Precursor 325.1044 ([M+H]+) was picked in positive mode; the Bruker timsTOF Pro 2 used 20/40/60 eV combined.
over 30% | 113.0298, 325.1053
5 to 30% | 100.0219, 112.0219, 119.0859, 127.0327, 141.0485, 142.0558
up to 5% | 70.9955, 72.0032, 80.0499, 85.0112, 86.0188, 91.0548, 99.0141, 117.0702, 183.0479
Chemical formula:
C15H20N2O2S2
What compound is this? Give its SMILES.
s1cnc(C)c1CN(C)S(=O)(=O)c1c(C)cc(C)cc1C
Can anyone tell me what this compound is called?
N,2,4,6-tetramethyl-N-[(4-methyl-1,3-thiazol-5-yl)methyl]benzene-1-sulfonamide
